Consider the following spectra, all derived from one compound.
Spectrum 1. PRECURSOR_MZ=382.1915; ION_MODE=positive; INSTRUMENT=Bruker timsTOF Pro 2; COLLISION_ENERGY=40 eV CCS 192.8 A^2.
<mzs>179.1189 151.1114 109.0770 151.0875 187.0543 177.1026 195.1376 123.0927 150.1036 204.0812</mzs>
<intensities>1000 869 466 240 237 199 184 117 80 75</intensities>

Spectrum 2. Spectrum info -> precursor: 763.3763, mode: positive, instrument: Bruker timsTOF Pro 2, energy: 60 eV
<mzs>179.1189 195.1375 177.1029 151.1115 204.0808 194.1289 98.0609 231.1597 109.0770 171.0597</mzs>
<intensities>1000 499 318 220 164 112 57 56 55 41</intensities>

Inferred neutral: 381.1842 from 382.1915 as [M+H]+; 381.1845 from 763.3763 as [2M+H]+
1. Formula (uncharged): C17H27N5O3S
2. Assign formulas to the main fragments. from the [2M+H]+ precursor, 194.1289 C10H16N3O+; 179.1189 C10H15N2O+; 177.1029 C10H13N2O+; 109.0770 C6H9N2+; 98.0609 C5H8NO+
3. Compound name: N-[(2R,3S)-2-(1-ethyl-1H-pyrazol-4-yl)oxan-3-yl]-1-(2-methylpropyl)-1H-imidazole-4-sulfonamide
4. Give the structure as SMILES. CCn1cc(C2OCCCC2NS(=O)(=O)c2cn(CC(C)C)cn2)cn1
